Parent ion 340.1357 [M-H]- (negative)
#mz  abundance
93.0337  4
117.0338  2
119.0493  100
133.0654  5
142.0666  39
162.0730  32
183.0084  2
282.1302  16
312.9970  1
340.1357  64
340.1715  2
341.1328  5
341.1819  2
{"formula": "C17H21F2NO4", "smiles": "CC(NC(=O)C1CCC(F)(F)CC1)c1ccc(OCC(=O)O)cc1", "instrument": "Bruker timsTOF Pro 2", "collision_energy": "stepped 20/40/60 eV", "ccs": "199.2"}
